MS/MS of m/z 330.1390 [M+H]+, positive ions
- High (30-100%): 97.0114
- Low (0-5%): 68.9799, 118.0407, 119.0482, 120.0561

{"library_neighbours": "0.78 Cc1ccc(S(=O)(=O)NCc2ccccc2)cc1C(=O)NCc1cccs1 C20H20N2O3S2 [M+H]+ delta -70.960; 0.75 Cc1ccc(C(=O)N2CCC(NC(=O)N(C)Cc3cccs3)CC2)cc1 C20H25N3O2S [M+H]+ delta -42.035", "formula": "C16H19N5OS", "precursor_ion": "C16H20N5OS+", "groups": "amide, tertiary amine, pyridine, thiophene", "smiles": "CN(C)CCN(Cc1cccs1)C(=O)c1ccc2nncn2c1", "instrument": "Bruker timsTOF Pro 2", "collision_energy": "60 eV", "ccs": "181.6"}
